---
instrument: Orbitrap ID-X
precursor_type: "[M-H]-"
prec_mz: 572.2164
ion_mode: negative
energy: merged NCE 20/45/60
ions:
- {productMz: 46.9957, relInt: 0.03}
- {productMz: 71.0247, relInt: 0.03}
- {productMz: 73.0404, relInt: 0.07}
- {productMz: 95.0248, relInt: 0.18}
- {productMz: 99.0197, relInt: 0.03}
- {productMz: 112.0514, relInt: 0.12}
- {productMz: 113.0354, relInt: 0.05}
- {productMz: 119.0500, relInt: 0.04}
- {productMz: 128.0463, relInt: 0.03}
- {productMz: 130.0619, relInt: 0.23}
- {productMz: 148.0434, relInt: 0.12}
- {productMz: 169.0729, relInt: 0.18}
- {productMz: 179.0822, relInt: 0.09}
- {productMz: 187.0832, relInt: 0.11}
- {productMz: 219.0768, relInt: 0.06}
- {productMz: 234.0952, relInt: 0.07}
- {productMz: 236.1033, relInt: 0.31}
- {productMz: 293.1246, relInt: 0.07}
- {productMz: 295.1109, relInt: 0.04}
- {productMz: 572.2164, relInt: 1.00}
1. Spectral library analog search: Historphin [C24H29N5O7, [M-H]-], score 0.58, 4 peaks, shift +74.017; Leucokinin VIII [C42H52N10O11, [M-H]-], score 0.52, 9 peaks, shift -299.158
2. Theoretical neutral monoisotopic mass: 573.2257
3. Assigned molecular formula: C27H35N5O7S
4. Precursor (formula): C27H34N5O7S-
5. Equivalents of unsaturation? 13
6. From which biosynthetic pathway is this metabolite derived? Amino acids and Peptides / Small peptides / Tripeptides
7. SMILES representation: CSCCC(NC(=O)C(Cc1ccccc1)NC(=O)CNC(=O)CNC(=O)C(N)Cc1ccc(O)cc1)C(=O)O
8. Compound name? MET-enkephalin
9. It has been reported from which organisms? Mytilus edulis
